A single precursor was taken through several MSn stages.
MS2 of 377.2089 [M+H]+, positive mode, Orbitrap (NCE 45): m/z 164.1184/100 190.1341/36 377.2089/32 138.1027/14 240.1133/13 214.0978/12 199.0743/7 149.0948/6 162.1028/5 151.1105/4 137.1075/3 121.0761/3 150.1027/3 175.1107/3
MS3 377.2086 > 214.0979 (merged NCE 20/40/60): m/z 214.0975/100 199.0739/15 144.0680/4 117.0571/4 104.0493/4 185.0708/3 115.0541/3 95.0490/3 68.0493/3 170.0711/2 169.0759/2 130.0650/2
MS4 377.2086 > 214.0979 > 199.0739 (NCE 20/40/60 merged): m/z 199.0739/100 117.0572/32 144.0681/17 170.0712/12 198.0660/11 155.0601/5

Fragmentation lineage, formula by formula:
C21H25N6O+ -(C9H13N3)-> C12H12N3O+ -(CH3)-> C11H9N3O+
{"formula": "C21H24N6O", "smiles": "CC(C)c1nccc(N2CCN(c3cc(=O)[nH]nc3-c3ccccc3)CC2)n1"}
